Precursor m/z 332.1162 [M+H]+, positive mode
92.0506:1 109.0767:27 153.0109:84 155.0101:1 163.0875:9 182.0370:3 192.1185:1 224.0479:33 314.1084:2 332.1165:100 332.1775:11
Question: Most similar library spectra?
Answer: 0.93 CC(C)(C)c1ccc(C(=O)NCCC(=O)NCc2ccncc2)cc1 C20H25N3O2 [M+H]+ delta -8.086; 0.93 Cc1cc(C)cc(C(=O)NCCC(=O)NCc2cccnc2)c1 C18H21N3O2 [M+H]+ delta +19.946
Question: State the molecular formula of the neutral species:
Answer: C17H18ClN3O2
Question: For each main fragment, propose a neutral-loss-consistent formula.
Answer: 224.0479 C11H11ClNO2+, 153.0109 C8H6ClO+, 109.0767 C6H9N2+
Question: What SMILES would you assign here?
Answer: c1ccc(CNC(=O)CCNC(=O)c2cccc(Cl)c2C)cn1
Question: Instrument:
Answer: Bruker timsTOF Pro 2
Question: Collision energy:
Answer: 20 eV
Question: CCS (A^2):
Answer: 173.2
